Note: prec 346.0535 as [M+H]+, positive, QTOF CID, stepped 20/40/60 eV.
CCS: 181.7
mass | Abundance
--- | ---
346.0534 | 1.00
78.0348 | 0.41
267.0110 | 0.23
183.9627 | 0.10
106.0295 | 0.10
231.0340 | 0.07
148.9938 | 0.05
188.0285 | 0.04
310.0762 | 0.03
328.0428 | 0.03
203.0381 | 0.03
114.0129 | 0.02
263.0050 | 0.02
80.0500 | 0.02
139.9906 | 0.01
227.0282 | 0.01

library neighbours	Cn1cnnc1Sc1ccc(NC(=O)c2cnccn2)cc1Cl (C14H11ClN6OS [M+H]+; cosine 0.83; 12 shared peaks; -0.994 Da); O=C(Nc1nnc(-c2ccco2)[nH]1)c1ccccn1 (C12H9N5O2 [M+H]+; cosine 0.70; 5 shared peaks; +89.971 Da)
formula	C15H12ClN5OS
smiles	c1cccc(C(=O)Nc2ccc(Sc3nncn3C)c(Cl)c2)n1
